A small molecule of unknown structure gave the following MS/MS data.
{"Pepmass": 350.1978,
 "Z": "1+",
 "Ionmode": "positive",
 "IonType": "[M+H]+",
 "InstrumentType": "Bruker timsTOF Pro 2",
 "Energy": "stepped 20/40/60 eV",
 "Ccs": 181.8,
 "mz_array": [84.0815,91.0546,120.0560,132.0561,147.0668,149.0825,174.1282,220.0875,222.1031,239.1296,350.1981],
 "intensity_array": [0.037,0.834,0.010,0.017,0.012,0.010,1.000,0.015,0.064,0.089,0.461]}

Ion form [M+H]+; neutral M computed as 350.1978 - 1.0073 = 349.1905.
Within 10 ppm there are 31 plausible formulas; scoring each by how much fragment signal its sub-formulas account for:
C20H23N5O +0.8 ppm, 100%
C18H28N3O2P -4.0 ppm, 96%
C19H28ClN3O -4.5 ppm, 96%
C19H27NO5 +4.6 ppm, 96%
Given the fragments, C20H23N5O is the most plausible formula (+0.8 ppm; RDBE 12).
Assigned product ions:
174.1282 C12H16N+, loss of C8H8N4O
91.0546 C7H7+, loss of C13H17N5O; benzyl/tropylium
84.0815 C5H10N+, loss of C15H14N4O; tetrahydropyridinium (piperidine type)
Substructures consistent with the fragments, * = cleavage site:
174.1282 *C1CCCCN1Cc1ccccc1
91.0546 *Cc1ccccc1
84.0815 *C1CCCCN1*
The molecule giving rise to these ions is O=C(NCc1nc2cccnc2[nH]1)C1CCCCN1Cc1ccccc1 (C20H23N5O).
